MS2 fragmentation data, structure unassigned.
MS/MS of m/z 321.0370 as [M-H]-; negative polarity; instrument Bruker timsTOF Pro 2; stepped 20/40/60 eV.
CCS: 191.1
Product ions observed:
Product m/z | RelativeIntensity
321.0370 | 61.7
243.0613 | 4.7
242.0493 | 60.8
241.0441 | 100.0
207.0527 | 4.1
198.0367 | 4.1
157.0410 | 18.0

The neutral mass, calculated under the [M-H]- assumption, is 321.0370 + 1.0073 = 322.0443 Da.
Entry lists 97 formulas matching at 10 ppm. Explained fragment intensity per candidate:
C10H10F3N4O3P 0.0 ppm, 100%
C14H14N2O3S2 -1.0 ppm, 98%
C8H13F3N2O6S -1.1 ppm, 100%
Spectrum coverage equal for C14H14N2O3S2 and C10H10F3N4O3P. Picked C14H14N2O3S2, -1.0 ppm, RDBE 9.
Candidate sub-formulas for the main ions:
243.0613 C13H11N2OS-, loss of CH2O2S
242.0493 C13H10N2OS-, loss of CH3O2S
241.0441 C13H9N2OS-, loss of CH4O2S
198.0367 C12H8NS-, loss of C2H5NO3S
157.0410 C9H5N2O-, loss of C5H8O2S2
Top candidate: N-(1-methanesulfonyl-2,3-dihydro-1H-indol-4-yl)thiophene-3-carboxamide, C14H14N2O3S2, SMILES CS(=O)(=O)N1CCc2c(NC(=O)c3ccsc3)cccc21
